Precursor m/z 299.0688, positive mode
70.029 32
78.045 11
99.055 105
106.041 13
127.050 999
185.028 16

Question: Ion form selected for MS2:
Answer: [M+H]+
Question: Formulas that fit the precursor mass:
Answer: C12H14N2O5S (-2.7 ppm), C8H16ClN4O4P (+5.9 ppm), C15H16ClFOS (+7.0 ppm), C14H16Cl2N2O (-8.2 ppm); 63 CHNOPSFCl formulas within 10 ppm
Question: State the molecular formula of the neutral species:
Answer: C12H14N2O5S
Question: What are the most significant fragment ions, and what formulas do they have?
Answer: 127.050 C5H7N2O2+, 99.055 C4H7N2O+, 70.029 C3H4NO+
Question: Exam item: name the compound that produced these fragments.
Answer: 1-[2-(4-methanesulfonylphenoxy)acetyl]imidazolidin-2-one
Question: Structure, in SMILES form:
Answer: O=C1NCCN1C(=O)COc1ccc(S(C)(=O)=O)cc1
Question: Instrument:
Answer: Bruker timsTOF Pro 2
Question: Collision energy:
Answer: stepped 20/40/60 eV
Question: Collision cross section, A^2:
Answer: 172.1
